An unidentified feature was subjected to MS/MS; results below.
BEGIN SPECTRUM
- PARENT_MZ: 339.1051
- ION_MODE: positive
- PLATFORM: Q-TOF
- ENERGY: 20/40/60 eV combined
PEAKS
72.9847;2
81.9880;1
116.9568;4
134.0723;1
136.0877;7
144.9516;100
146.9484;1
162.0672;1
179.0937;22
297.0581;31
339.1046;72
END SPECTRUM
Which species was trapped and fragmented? [M+H]+
Theoretical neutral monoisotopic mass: 338.0968
Proposed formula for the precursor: C15H20ClN4OS+
Which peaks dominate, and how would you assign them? 297.0581 C12H14ClN4OS+; 144.9516 C5H2ClOS+; 136.0877 C7H10N3+; 116.9568 C4H2ClS+
m/z 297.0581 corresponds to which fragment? C12H14ClN4OS+
Characteristic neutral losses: C3H6 (propene) to 297.0581
Which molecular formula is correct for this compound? C15H19ClN4OS
Rings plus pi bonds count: 8
Functional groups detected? amide; piperidine; thiophene; aryl chloride
Annotation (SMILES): CC(C)n1cnnc1C1CCCN(C(=O)c2sccc2Cl)C1
